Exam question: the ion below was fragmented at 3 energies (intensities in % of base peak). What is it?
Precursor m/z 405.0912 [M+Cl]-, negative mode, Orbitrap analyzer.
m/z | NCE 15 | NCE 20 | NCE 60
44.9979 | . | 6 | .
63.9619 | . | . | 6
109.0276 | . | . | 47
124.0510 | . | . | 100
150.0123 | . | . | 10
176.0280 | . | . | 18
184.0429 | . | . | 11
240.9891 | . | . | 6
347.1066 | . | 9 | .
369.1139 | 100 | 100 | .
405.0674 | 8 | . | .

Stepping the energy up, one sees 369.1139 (C17H17N6O2S-) lose its lead to 124.0510 (C5H6N3O-).
Annotate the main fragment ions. 369.1139 C17H17N6O2S-; 124.0510 C5H6N3O-
State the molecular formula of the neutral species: C17H18N6O2S
Putative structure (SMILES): c1nc(NC(=O)C2CCCN(c3ncnc4sccc34)C2)cc(OC)n1
